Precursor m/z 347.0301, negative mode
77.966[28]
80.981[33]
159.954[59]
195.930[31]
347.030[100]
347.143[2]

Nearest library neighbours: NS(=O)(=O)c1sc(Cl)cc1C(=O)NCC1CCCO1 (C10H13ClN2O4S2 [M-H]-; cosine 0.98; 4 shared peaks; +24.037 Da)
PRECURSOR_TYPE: [M-H]-
Molecular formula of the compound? C13H17ClN2O3S2
Key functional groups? amide, sulfonamide, thiophene, aryl chloride
Q: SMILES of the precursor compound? NS(=O)(=O)c1sc(Cl)cc1C(=O)NCCC1=CCCCC1
Molecule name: 5-chloro-N-[2-(cyclohex-1-en-1-yl)ethyl]-2-sulfamoylthiophene-3-carboxamide
Instrument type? Bruker timsTOF Pro 2
CE: 20/40/60 eV combined
Collision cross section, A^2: 174.9
